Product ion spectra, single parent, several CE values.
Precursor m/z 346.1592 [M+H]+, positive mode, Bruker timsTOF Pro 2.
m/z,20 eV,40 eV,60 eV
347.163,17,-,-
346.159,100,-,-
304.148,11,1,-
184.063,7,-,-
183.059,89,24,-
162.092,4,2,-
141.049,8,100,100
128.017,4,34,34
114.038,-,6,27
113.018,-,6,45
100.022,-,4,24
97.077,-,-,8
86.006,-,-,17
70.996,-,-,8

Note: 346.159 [C18H24N3O2S+] is the top peak at low CE, replaced by 141.049 [C6H9N2S+] once the energy is high.
Annotated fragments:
304.148 C16H22N3OS+; 183.059 C8H11N2OS+; 141.049 C6H9N2S+; 113.018 C4H5N2S+; 100.022 C4H6NS+; 86.006 C3H4NS+
Which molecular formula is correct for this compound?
C18H23N3O2S
Which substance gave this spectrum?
N-ethyl-N-{4-[(7-methyl-2,3,4,5-tetrahydro-1,4-benzoxazepin-4-yl)methyl]-1,3-thiazol-2-yl}acetamide
SMILES:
CCN(C(C)=O)c1nc(CN2CCOc3ccc(C)cc3C2)cs1
